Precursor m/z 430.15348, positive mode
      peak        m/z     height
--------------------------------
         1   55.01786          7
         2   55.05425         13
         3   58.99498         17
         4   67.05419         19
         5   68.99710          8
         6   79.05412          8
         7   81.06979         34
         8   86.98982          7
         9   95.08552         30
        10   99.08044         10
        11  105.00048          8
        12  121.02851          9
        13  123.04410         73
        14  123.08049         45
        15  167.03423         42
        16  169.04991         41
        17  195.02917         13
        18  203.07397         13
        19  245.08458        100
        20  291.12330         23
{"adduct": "[M+NH4]+", "formula": "C19H24O8S", "class": "Phenylpropanoids and polyketides > Macrolides and analogues", "np_class": "Polyketides > Macrolides > Zearalenones", "name": "Sumalarin C", "smiles": "CC1CCCC(SCC(O)C(=O)O)CC(=O)c2c(O)cc(O)cc2CC(=O)O1", "instrument": "Orbitrap ID-X, MSn scans merged into one pseudo-MS2", "collision_energy": "stepped or merged NCE 20/30/40/60"}
